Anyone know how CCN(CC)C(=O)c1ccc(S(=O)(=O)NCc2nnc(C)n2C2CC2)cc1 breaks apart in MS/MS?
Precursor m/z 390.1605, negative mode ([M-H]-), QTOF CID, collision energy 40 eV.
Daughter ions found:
s, >30%: 81.0461 [C4H5N2-] 176.1081 [C11H14NO-] 192.1028 231.1509 240.0705 [C11H14NO3S-] 255.0811 [C11H15N2O3S-] 295.1137 | m, 5-30%: 64.9701 [HO2S-] 191.1198 286.1662 390.1615 [C18H24N5O3S-] | w, <5%: 117.9953 202.1102
Collision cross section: 198.5
